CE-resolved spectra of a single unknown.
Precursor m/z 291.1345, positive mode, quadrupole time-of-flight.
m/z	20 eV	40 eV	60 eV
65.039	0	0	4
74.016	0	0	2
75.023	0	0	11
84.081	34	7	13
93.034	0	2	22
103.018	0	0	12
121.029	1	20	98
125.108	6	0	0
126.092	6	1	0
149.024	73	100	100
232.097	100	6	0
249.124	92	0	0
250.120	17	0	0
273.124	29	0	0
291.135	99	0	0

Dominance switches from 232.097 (C13H14NO3+) to 149.024 (C8H5O3+) across the collision energy range.
- Adduct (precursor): [M+H]+
- Elemental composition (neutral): C15H18N2O4
- Annotation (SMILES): CC(=O)NC1CCCN(C(=O)c2ccc(C(=O)O)cc2)C1
